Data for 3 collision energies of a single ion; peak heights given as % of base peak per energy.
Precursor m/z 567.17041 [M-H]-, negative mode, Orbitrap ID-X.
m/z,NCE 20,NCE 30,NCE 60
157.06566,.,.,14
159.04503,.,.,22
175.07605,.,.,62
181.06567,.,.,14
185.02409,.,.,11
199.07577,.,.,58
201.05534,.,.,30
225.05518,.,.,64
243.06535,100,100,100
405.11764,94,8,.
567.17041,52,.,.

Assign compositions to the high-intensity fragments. 405.11764 C20H21O9-, 243.06535 C14H11O4-, 225.05518 C14H9O3-, 201.05534 C12H9O3-, 199.07577 C13H11O2-, 185.02409 C11H5O3-, 181.06567 C13H9O-, 159.04503 C10H7O2-. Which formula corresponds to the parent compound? C26H32O14. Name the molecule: Mulberroside A. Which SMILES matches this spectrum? c1c(OC2OC(CO)C(O)C(O)C2O)ccc(C=Cc2cc(O)cc(OC3OC(CO)C(O)C(O)C3O)c2)c1O.
